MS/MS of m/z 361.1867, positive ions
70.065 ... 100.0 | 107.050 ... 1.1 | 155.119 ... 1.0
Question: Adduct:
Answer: [M+H]+
Question: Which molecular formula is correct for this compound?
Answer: C18H24N4O4
Question: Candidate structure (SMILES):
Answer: NC(=O)COc1cccc(CNC(=O)N2CCCC2C(=O)NC2CC2)c1
Question: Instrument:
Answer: Orbitrap ID-X
Question: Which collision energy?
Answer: NCE 60%
